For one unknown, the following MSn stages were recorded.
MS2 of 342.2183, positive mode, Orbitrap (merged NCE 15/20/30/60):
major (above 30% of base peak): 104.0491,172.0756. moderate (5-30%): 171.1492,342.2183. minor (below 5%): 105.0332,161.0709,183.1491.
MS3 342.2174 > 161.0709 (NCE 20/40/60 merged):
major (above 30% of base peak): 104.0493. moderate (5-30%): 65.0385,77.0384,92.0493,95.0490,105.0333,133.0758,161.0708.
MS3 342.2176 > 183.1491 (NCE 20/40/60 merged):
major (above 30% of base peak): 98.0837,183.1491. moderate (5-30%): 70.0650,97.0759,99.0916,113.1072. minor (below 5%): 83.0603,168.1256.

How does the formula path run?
C20H28N3O2+ -(C11H19NO)-> C9H9N2O+
C20H28N3O2+ -(C10H9NO)-> C10H19N2O+
{"adduct": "[M+H]+", "formula": "C20H27N3O2", "smiles": "Cc1nc(-c2ccccc2)oc1CN1CCN(CC2CCCO2)CC1"}
